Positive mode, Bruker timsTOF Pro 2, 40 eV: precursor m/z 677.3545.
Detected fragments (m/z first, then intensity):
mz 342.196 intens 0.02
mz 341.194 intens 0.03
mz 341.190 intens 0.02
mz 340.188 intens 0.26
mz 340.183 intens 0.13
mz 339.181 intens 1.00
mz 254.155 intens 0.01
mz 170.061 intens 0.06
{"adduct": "[2M+H]+", "formula": "C19H22N4O2", "rdbe": "11", "smiles": "Cc1ccc2cc(C(=O)N3CCCC(N4CCNC4=O)C3)ccc2n1"}
